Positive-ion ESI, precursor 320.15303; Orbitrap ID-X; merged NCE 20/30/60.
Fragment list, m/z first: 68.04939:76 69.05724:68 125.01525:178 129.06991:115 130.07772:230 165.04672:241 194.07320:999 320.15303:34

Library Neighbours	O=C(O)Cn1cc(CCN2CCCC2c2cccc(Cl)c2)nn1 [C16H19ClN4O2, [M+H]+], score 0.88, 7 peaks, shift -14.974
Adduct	[M+H]+
Formula	C17H22ClN3O
Diagnostic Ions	125.01525 = chlorobenzyl
Rdbe	8
Groups	tertiary amine, benzene ring, pyrrolidine, aryl chloride
Smiles	c1(C(C)(C)C)nnc(CN2CCCC2c2ccccc2Cl)o1
